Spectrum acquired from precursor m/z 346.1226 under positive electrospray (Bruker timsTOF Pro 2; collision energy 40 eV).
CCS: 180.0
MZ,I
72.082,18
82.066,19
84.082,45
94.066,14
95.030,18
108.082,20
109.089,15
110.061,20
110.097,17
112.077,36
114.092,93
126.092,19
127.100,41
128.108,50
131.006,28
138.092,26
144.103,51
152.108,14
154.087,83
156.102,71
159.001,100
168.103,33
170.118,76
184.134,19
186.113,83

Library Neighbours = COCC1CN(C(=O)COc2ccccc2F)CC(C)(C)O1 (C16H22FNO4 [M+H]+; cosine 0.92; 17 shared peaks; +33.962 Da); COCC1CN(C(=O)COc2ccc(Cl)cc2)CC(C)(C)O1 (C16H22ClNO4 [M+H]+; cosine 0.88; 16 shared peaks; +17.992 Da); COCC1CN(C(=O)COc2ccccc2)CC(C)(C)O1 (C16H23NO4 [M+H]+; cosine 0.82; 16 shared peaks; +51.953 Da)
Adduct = [M+H]+
Candidate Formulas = C11H18F3N3O6 (+1.6 ppm), C16H21ClFNO4 (+2.9 ppm), C10H13F6N7 (+4.8 ppm); 71 CHNOPSFCl formulas within 10 ppm
Formula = C16H21ClFNO4
Precursor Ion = C16H22ClFNO4+
Fragments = 186.113 C9H16NO3+, 170.118 C9H16NO2+, 159.001 C7H5ClFO+, 156.102 C8H14NO2+, 114.092 C6H12NO+
Smiles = COCC1CN(C(=O)COc2ccc(F)cc2Cl)CC(C)(C)O1
